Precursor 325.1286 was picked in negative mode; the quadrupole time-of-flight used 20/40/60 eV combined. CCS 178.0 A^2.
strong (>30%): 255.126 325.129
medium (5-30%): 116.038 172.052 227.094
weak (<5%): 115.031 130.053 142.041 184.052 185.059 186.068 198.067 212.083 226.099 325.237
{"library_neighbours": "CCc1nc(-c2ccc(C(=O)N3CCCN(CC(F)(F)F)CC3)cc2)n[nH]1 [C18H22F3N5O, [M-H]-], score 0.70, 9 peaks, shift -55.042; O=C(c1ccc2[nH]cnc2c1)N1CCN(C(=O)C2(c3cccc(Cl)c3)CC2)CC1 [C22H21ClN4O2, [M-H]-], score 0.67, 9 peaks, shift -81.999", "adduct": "[M-H]-", "neutral_mass": "326.1354", "formula": "C15H17F3N4O", "groups": "amide, tertiary amine, benzene ring, piperazine, imidazole, trifluoromethyl", "smiles": "CC(N1CCN(C(=O)c2ccc3[nH]cnc3c2)CC1)C(F)(F)F", "name": "5-[4-(1,1,1-trifluoropropan-2-yl)piperazine-1-carbonyl]-1H-1,3-benzodiazole"}
